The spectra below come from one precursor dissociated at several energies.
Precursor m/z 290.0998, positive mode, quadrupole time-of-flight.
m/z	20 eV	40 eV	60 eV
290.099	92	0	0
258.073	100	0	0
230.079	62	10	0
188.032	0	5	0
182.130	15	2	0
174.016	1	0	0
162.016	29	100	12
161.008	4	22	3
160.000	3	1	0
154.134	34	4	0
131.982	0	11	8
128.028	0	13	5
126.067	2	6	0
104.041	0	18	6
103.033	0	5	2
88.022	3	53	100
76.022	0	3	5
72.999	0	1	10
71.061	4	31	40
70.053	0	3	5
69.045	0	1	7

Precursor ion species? [M+H]+
What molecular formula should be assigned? C11H19N3O2S2
Predicted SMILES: COC(=O)C(CC(C)C)Sc1nnc(N(C)C)s1
